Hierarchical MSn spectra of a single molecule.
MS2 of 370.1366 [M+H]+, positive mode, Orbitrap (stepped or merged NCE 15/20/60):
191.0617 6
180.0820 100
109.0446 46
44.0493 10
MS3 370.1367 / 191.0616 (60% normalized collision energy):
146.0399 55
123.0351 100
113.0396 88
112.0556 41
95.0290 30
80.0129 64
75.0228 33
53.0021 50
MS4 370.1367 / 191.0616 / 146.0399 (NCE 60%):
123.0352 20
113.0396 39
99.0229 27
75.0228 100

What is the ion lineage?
C20H18F2N3O2+, minus C10H10FNO gives C10H8FN2O+, minus CH3NO gives C9H5FN+
FORMULA: C20H17F2N3O2
SMILES: O=C(Cc1ccc(F)cc1)NCCOc1ccc(-c2ccc(F)cc2)nn1
